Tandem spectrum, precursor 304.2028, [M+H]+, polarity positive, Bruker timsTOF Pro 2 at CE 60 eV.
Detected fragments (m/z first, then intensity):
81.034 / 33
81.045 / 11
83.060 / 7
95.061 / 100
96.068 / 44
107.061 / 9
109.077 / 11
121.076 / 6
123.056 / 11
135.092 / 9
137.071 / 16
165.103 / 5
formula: C17H25N3O2
smiles: CC(CCc1ccco1)NC1CCCOC1c1nccn1C
name: (2S,3S)-N-[4-(furan-2-yl)butan-2-yl]-2-(1-methyl-1H-imidazol-2-yl)oxan-3-amine
